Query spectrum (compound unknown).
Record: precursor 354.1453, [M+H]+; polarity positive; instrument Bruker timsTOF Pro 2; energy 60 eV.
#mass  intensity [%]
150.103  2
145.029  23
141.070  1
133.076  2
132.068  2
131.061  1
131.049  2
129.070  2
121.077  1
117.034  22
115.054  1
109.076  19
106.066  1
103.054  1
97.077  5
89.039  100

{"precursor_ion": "C19H20N3O4+", "formula": "C19H19N3O4", "groups": "amide; benzene ring; pyrazole", "name": "N-[(2R,3S)-2-(1,5-dimethyl-1H-pyrazol-4-yl)oxolan-3-yl]-1-oxo-1H-isochromene-3-carboxamide", "smiles": "Cc1c(C2OCCC2NC(=O)c2cc3ccccc3c(=O)o2)cnn1C"}
